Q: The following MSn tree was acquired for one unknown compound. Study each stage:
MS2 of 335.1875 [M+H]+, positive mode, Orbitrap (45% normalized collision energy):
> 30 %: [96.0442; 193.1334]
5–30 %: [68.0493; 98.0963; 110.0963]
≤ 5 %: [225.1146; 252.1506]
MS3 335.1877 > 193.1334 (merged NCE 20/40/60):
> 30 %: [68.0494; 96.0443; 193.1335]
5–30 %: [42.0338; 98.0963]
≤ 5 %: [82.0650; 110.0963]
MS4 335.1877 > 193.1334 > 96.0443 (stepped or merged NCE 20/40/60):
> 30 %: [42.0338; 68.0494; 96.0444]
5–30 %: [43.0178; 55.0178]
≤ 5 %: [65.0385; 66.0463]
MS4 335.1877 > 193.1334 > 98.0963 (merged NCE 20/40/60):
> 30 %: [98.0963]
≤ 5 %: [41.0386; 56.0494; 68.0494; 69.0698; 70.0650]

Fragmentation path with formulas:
C17H24FN4O2+ -(C6H7FN2O)-> C11H17N2O+ -(C6H11N)-> C5H6NO+
C17H24FN4O2+ -(C6H7FN2O)-> C11H17N2O+ -(C5H5NO)-> C6H12N+
FORMULA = C17H23FN4O2
SMILES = Cc1cc(CN2CCC(COc3nc(C)nc(C)c3F)CC2)on1
